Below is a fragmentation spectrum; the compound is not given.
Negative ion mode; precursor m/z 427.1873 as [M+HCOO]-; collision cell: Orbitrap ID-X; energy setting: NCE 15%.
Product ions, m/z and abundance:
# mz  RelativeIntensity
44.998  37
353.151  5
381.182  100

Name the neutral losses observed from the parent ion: CH2O2 (formic acid from the adduct) to 381.182. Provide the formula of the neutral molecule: C22H26N2O4. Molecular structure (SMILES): CCOc1ccccc1C(=O)N1CCCC1C(=O)NCCc1ccc(O)cc1.
